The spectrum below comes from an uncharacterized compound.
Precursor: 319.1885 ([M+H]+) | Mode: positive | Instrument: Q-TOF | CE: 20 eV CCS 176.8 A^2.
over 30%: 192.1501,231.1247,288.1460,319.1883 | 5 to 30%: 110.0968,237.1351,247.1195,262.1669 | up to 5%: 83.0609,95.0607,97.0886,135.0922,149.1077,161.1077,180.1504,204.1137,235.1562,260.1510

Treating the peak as [M+H]+ leaves a neutral of 319.1885 - 1.0073 = 318.1812 Da.
Candidates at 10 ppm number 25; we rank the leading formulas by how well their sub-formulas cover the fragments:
C15H22N6O2 +2.5 ppm, 99%
C15H30N2OS2 +4.0 ppm, 57%
C10H22F4N6O +6.6 ppm, 39%
C12H26ClF3N4 +4.4 ppm, 36%
C10H23ClN10 +5.2 ppm, 34%
C15H30N2OS2 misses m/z 204.1137; C15H22N6O2 gets it as C11H14N3O+.
Consensus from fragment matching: C15H22N6O2 (+2.5 ppm error, RDBE 8).
The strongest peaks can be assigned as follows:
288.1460 C14H18N5O2+, loss of methylamine (CH5N)
247.1195 C12H15N4O2+, loss of C3H8N2
237.1351 C11H17N4O2+, loss of C4H6N2
192.1501 C11H18N3+, loss of C4H5N3O2
110.0968 C7H12N+, loss of C8H11N5O2
Annotation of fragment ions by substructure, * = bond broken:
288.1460 *CCCC(CNC(=O)c1nonc1C)C(*)c1ccnn1C
237.1351 *C1C(CNC(=O)c2nonc2C)CCCN1C
192.1501 *CC1CCCN(C)C1c1ccnn1C
110.0968 *CC1CCCN(C)C1*
Assigned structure Cc1nonc1C(=O)NCC1CCCN(C)C1c1ccnn1C; molecular formula C15H22N6O2.
Stereochemistry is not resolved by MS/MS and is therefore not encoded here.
